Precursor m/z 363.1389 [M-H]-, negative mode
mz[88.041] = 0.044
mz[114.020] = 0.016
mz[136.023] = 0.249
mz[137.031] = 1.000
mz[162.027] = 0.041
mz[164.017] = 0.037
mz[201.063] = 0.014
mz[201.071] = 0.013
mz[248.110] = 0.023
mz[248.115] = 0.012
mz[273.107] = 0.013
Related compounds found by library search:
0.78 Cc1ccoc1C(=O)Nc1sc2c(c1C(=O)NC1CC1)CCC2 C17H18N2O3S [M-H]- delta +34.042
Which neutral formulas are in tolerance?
C18H24N2O4S (+1.4 ppm), C15H22F6O3 (-3.1 ppm), C11H25FN2O10 (-8.6 ppm); 92 CHNOPSFCl formulas within 10 ppm
Formula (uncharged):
C18H24N2O4S
Identify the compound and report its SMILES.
CC(OC(=O)c1c(NC(=O)C2CCCCC2)sc2c1CCC2)C(N)=O
Instrument:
Bruker timsTOF Pro 2
Energy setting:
60 eV
CCS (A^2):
190.0
